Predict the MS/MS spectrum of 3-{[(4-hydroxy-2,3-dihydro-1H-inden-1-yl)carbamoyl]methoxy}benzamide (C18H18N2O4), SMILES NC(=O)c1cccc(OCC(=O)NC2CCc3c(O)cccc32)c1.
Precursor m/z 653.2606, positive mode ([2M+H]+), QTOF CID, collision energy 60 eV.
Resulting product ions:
Mass | Relative | assignment
195.077 | 5 | C9H11N2O3+
178.050 | 100 | C9H8NO3+
161.024 | 2 | C9H5O3+
150.055 | 15 | C8H8NO2+
138.055 | 17 | C7H8NO2+
133.065 | 65 | C9H9O+
131.050 | 2 | C9H7O+
122.061 | 3 | C7H8NO+
105.070 | 4 | C8H9+
79.055 | 2 | C6H7+
Ion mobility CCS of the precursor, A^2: 243.9
